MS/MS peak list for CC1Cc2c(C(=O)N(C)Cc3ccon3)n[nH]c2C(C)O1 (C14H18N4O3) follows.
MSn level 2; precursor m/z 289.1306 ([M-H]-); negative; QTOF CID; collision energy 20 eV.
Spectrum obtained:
30-100%: 289.1310 [C14H17N4O3-]; 208.1093 [C10H14N3O2-]; 68.0145 [C3H2NO-]; 164.0829 [C8H10N3O-]. 5-30%: 245.1047 [C12H13N4O2-]; 107.0609 [C6H7N2-]; 202.0989 [C11H12N3O-]; 176.0819 [C9H10N3O-]; 220.1096 [C11H14N3O2-]. 0-5%: 111.0562 [C5H7N2O-]; 151.0887 [C8H11N2O-].
Collision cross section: 170.0
